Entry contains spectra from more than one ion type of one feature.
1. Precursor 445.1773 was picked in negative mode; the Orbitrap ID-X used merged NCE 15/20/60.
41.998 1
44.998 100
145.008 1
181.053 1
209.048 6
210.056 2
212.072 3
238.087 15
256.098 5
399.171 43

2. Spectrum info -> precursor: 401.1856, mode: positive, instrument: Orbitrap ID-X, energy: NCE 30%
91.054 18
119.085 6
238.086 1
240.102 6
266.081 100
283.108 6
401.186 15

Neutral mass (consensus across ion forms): 400.1791 from 445.1773 as [M+HCOO]-, 400.1783 from 401.1856 as [M+H]+
Formula	C25H24N2O3
Fragments	from the [M+H]+ precursor, 283.108 C16H15N2O3+; 266.081 C16H12NO3+; 240.102 C15H14NO2+; 119.085 C9H11+; 91.054 C7H7+
Smiles	CCN1C(=O)c2ccccc2Oc2ccc(C(=O)NCC(C)c3ccccc3)cc21
Name	10-ETHYL-11-OXO-N-(2-PHENYLPROPYL)-10,11-DIHYDRODIBENZO[B,F][1,4]OXAZEPINE-8-CARBOXAMIDE
